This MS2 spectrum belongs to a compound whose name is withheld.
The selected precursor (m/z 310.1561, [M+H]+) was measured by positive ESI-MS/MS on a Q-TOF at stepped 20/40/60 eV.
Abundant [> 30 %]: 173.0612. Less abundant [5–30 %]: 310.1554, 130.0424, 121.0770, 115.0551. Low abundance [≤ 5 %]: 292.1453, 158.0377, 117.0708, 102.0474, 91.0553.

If [M+H]+ is correct, the neutral compound is 310.1561 - 1.0073 = 309.1488 Da.
Mass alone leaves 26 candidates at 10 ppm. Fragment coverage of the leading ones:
C15H20FN3O3 -0.1 ppm, 100%
C18H19N3O2 +3.5 ppm, 100%
C8H17F2N9O2 +4.8 ppm, 100%
C13H20ClN7 +6.3 ppm, 97%
C11H16FN9O +8.5 ppm, 100%
Fragment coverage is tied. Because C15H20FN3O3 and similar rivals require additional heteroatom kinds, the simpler C18H19N3O2 is chosen (+3.5 ppm; RDBE 11).
Sub-formulas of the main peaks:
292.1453 C18H18N3O+, loss of water (H2O)
173.0612 C11H9O2+, loss of C7H11N3
130.0424 C7H4N3+, loss of C11H16O2
121.0770 C7H9N2+, loss of C11H11NO2
115.0551 C9H7+, loss of C9H13N3O2
102.0474 C8H6+, loss of C10H14N3O2
91.0553 C7H7+, loss of C11H13N3O2; benzyl/tropylium
Bond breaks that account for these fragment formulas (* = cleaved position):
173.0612 *C(=O)c1coc2ccc(CC)cc12
121.0770 *C(C)c1nccc(C)n1
Hit: 5-ethyl-N-[1-(4-methylpyrimidin-2-yl)ethyl]-1-benzofuran-3-carboxamide, C18H19N3O2, CCc1ccc2occ(C(=O)NC(C)c3nccc(C)n3)c2c1
